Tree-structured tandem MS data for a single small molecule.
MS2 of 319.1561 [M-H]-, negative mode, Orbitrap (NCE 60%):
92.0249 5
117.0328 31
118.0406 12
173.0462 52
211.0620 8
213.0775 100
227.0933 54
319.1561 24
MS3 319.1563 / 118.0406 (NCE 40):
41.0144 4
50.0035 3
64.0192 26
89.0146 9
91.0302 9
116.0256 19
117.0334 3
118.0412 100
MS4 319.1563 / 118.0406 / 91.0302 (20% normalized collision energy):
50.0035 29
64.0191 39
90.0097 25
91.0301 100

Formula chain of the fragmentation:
C19H19N4O-, minus C13H15NO gives C6H4N3-, minus CHN gives C5H3N2-
{"formula": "C19H20N4O", "smiles": "CC1CN(C(=O)c2cnc3nc[nH]c3c2)CCC1c1ccccc1"}
